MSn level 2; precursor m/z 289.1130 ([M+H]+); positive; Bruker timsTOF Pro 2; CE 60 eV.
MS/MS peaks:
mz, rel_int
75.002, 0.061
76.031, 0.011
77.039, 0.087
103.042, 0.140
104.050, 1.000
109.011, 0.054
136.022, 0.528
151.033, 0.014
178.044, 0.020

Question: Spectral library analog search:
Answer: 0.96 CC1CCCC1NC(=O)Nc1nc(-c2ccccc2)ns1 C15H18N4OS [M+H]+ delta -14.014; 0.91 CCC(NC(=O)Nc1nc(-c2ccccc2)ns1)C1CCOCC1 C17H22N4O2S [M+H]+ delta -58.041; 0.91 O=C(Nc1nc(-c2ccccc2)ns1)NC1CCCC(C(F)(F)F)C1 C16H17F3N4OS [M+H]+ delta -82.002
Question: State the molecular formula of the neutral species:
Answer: C14H16N4OS
Question: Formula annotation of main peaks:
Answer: 77.039 C6H5+
Question: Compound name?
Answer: 3-(1-cyclopropylethyl)-1-(3-phenyl-1,2,4-thiadiazol-5-yl)urea
Question: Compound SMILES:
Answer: CC(NC(=O)Nc1nc(-c2ccccc2)ns1)C1CC1
